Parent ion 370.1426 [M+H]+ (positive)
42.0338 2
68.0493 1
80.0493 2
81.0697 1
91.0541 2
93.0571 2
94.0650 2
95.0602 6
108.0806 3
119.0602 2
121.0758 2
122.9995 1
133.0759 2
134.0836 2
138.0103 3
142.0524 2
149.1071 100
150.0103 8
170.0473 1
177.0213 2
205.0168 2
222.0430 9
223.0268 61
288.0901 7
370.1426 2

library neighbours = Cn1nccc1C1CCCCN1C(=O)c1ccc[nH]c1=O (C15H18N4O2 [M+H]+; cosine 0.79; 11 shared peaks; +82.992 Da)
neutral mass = 369.1356
candidate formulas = C15H25ClFNO6 (-0.3 ppm), C19H20ClN5O (-0.9 ppm), C16H21ClFN5O2 (-3.9 ppm); 41 CHNOPSFCl formulas within 5 ppm
formula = C19H20ClN5O
fragments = 288.0901 C15H15ClN3O+; 222.0430 C10H9ClN3O+; 149.1071 C9H13N2+; 95.0602 C5H7N2+
smiles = Cn1cc(C2CCCCN2C(=O)c2cn(-c3cccc(Cl)c3)cn2)cn1
instrument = Orbitrap ID-X, MSn scans merged into one pseudo-MS2
collision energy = NCE 15/20/40/60 merged
